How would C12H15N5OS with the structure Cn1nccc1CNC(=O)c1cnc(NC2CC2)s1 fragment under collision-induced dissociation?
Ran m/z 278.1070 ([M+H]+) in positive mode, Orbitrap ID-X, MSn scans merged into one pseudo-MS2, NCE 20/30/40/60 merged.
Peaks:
278.107;25%
196.054;23%
167.027;26%
141.048;14%
140.017;4%
139.032;10%
100.021;4%
100.009;5%
95.060;100%
83.060;9%
68.049;6%
55.042;7%
52.031;23%
51.023;13%
50.015;11%
44.979;4%
